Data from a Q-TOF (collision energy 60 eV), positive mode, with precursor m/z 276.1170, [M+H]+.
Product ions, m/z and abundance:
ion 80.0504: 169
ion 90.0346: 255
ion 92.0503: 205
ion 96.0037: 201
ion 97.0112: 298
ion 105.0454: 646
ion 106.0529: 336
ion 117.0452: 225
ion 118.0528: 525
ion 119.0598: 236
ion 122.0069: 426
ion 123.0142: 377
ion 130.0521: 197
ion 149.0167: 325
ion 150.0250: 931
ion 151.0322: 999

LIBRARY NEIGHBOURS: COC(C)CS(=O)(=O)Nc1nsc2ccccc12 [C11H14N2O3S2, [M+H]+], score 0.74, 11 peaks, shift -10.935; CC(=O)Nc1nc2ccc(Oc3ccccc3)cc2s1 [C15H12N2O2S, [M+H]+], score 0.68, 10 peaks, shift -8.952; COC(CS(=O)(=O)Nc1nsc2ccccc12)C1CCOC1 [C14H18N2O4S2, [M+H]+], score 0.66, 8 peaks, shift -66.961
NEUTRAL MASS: 275.1092
FORMULA: C14H17N3OS
FRAGMENTS: 151.0322 C7H7N2S+, 150.0250 C7H6N2S+, 149.0167 C7H5N2S+, 123.0142 C6H5NS+, 122.0069 C6H4NS+
SMILES: CC(C(=O)N1CCc2c(sc(N)c2C#N)C1)C1CC1
